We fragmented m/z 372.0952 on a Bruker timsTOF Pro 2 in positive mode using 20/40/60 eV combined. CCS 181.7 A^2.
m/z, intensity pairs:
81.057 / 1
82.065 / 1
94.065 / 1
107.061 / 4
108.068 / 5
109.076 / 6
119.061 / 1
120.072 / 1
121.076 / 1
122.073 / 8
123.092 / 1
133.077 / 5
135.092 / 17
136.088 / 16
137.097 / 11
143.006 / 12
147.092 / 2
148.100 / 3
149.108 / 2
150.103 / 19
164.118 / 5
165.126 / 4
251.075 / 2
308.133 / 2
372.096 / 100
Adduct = [M+H]+
Formula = C16H19ClFN3O2S
Smiles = CN(C1CCCc2c1cnn2C)S(=O)(=O)Cc1cc(Cl)ccc1F
